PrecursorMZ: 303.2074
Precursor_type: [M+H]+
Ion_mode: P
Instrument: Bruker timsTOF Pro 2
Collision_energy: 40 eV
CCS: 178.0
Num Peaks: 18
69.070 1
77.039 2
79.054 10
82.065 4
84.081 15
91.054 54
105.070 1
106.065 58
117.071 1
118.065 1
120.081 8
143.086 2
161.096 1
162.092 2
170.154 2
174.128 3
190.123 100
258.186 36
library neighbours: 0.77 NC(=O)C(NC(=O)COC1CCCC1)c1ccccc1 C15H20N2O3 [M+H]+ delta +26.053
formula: C18H26N2O2
smiles: NC(C(=O)N1CCC(OC2CCCC2)CC1)c1ccccc1
name: 2-amino-1-[4-(cyclopentyloxy)piperidin-1-yl]-2-phenylethan-1-one
